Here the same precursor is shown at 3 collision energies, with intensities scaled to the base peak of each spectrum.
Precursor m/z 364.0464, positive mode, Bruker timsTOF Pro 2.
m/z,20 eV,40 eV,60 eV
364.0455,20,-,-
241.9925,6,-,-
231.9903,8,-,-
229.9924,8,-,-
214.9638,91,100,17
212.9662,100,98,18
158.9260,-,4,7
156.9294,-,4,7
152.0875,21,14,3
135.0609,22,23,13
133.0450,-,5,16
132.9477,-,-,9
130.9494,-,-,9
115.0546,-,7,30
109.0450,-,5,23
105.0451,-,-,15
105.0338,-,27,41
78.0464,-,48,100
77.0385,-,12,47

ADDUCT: [M+H]+
FRAGMENTS: 212.9662 C7H6BrN2O+, 152.0875 C9H11FN+, 135.0609 C9H8F+, 133.0450 C9H6F+, 115.0546 C9H7+, 109.0450 C7H6F+, 105.0451 C6H5N2+, 77.0385 C6H5+
FORMULA: C16H15BrFN3O
SMILES: c1(Br)c(C2CC2)n[nH]c1C(=O)NC1CC1c1cccc(F)c1
